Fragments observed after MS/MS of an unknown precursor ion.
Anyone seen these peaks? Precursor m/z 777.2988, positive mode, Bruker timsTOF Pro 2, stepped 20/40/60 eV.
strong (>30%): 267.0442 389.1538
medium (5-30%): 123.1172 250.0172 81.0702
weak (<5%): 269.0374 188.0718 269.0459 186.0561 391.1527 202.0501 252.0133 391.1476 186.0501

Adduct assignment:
[2M+H]+
The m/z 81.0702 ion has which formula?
C6H9+
Composition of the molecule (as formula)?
C20H24N2O4S
What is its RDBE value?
10
Q: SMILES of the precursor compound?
CC(NS(=O)(=O)c1ccc(NC(=O)c2ccco2)cc1)C1CC2CCC1C2
